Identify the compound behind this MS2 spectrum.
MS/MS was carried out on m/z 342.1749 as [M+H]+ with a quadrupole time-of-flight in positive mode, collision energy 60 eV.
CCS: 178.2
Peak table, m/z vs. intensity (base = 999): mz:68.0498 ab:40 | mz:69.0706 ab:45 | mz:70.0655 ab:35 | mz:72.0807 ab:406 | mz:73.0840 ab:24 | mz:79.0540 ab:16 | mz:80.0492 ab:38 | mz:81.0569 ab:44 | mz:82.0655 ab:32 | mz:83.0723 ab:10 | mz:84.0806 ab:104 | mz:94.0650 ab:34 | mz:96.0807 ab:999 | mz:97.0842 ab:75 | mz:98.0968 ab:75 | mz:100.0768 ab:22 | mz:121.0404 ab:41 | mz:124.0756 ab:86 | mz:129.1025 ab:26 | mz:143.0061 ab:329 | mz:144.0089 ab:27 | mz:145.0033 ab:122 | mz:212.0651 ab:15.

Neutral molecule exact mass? 341.1670. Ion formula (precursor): C17H26ClFN3O+. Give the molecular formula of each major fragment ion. 143.0061 C7H5ClF+; 124.0756 C7H10NO+; 96.0807 C6H10N+; 84.0806 C5H10N+; 72.0807 C4H10N+. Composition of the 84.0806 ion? C5H10N+. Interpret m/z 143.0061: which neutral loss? C10H21N3O. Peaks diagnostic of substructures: 84.0806 = tetrahydropyridinium (piperidine type). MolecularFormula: C17H25ClFN3O. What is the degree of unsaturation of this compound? 6. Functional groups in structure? amide; secondary amine; tertiary amine; benzene ring; piperidine; aryl fluoride; aryl chloride. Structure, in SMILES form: CCCNC(=O)CN1CCC(NCc2c(F)cccc2Cl)CC1.
